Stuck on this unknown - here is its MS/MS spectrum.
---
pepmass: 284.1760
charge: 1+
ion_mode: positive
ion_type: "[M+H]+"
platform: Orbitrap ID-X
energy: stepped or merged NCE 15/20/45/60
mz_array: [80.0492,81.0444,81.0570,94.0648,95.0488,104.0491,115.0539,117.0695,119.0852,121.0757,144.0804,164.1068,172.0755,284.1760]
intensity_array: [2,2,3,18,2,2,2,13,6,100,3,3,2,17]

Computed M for [M+H]+: 284.1760 - 1.0073 = 283.1687
Only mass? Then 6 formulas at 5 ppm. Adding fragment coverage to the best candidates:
C17H21N3O +0.9 ppm, 100%
C14H22FN3O2 -3.1 ppm, 95%
C15H26NO2P -4.9 ppm, 31%
Most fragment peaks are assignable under C17H21N3O, so it is kept (+0.9 ppm, RDBE 9).
Taking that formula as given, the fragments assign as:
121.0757 C7H9N2+, loss of C10H13NO
119.0852 C9H11+, loss of C8H11N3O
117.0695 C9H9+, loss of C8H13N3O
94.0648 C6H8N+, loss of C11H14N2O
Fragment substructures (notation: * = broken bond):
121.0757 *C1CCCc2cn[nH]c21
119.0852 *Cc1cccc(CC)c1
117.0695 *Cc1cccc(CC)c1
The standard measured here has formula C17H21N3O and structure CCc1cccc(CC(=O)NC2CCCc3cn[nH]c32)c1.
